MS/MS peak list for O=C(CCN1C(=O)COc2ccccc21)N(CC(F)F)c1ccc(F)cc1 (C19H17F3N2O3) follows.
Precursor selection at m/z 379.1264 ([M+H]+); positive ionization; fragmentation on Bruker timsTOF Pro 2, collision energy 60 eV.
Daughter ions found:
Abundant (above 30% of base peak) at m/z 134.060 [C8H8NO+].
Less abundant (5-30%) at m/z 77.039 [C6H5+]	79.055	106.066 [C7H8N+]	107.050 [C7H7O+].
Low abundance (below 5%) at m/z 93.034 [C6H5O+]	150.055 [C8H8NO2+]	162.055 [C9H8NO2+].
